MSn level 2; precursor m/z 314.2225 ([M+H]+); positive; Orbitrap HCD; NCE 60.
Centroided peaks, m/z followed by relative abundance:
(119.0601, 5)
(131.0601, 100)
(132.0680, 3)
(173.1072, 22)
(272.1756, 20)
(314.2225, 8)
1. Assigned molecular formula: C19H27N3O
2. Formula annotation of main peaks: 272.1756 C16H22N3O+; 173.1072 C11H13N2+; 131.0601 C8H7N2+; 119.0601 C7H7N2+
3. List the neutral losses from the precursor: C3H6 (propene) to 272.1756
4. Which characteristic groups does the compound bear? amide, benzene ring, imidazole
5. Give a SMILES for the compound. CCCn1cnc2cc(CNC(=O)CCC3CCCC3)ccc21
6. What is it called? 3-CYCLOPENTYL-N-[(1-PROPYL-1H-1,3-BENZODIAZOL-5-YL)METHYL]PROPANAMIDE
